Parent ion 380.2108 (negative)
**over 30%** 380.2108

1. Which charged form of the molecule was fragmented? [M+Cl]-
2. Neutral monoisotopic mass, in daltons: 345.2416
3. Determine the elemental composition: C20H31N3O2
4. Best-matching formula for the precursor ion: C20H31ClN3O2-
5. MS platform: Orbitrap ID-X
6. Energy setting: NCE 15%
